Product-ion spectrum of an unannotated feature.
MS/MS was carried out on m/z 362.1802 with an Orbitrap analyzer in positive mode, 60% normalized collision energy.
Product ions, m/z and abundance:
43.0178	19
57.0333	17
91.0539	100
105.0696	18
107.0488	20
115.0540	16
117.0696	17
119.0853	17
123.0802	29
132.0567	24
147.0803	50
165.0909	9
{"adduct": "[M+NH4]+", "precursor_ion": "C16H28NO8+", "formula": "C16H24O8", "rdbe": "5", "groups": "alcohol; methoxy; glycoside; benzene ring", "smiles": "COc1ccc(C(OC2OC(CO)C(O)C(O)C2O)C(C)O)cc1"}
